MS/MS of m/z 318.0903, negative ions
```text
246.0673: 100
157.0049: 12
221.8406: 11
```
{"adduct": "[M-H]-", "formula": "C17H18ClNO3", "class": "Benzoic acids and derivatives", "groups": "carboxylic acid, secondary amine, benzene ring, aryl chloride", "smiles": "CCOc1ccc(CNCc2ccc(C(=O)O)cc2)cc1Cl", "instrument": "Orbitrap ID-X", "collision_energy": "NCE 30%"}
